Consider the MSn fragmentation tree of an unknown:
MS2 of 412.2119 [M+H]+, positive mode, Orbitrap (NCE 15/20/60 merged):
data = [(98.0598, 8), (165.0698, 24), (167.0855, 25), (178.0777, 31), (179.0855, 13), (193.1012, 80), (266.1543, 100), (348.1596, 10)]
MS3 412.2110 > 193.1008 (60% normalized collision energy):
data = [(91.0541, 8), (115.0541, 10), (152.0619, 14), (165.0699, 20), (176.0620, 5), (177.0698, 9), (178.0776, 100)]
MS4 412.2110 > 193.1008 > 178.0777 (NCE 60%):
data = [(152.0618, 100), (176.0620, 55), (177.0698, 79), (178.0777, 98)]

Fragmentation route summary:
C24H30NO5+ -(C9H17NO5)-> C15H13+ -(CH3)-> C14H10+
Question: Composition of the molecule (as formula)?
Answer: C24H29NO5
Question: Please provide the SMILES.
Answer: O(CC)C(=O)C(C)CC(Cc1ccc(-c2ccccc2)cc1)NC(=O)CCC(=O)O
Question: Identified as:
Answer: Sacubitril
